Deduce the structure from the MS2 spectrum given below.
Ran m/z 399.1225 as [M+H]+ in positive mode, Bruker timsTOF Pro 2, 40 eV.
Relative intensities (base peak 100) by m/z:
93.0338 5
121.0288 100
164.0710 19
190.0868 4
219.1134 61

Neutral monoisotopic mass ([M+H]+): 399.1225 - 1.0073 = 398.1152 Da
formula_candidates=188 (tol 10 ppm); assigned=C20H19ClN4O3; error=+1.6 ppm; rdbe=13
Assign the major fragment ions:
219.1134 C12H15N2O2+, loss of C8H5ClN2O
190.0868 C11H12NO2+, loss of C9H8ClN3O
164.0710 C9H10NO2+, loss of C11H10ClN3O
121.0288 C7H5O2+, loss of C13H15ClN4O
93.0338 C6H5O+, loss of C14H15ClN4O2
We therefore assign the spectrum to O=C(c1cccc(O)c1)N1CCN(Cc2nnc(-c3ccccc3Cl)o2)CC1, a compound of formula C20H19ClN4O3.
